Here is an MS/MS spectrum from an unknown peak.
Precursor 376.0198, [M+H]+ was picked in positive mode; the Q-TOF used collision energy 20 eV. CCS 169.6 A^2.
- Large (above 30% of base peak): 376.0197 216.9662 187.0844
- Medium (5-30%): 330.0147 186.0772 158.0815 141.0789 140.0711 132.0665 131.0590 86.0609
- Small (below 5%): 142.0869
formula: C14H15BrFNO5
smiles: CC(Oc1ccc(F)cc1Br)C(=O)N1CCOC(C(=O)O)C1
